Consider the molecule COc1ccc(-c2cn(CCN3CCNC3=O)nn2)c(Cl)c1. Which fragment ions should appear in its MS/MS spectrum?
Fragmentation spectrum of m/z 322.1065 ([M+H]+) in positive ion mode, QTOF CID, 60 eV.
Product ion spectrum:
big peaks [>30%]: 113.0717 [C5H9N2O+]
mid-size peaks [5-30%]: 70.0302 [C3H4NO+]; 70.0662 [C4H8N+]; 71.0614 [C3H7N2+]
small peaks [<5%]: 68.0507 [C4H6N+]; 130.0660; 158.0603
